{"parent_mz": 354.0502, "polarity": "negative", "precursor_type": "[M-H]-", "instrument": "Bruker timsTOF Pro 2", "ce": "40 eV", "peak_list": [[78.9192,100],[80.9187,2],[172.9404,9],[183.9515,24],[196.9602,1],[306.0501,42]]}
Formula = C16H19BrFNO2
Smiles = C1(C(=O)O)CC2CCCCC2N1Cc1ccc(Br)cc1F
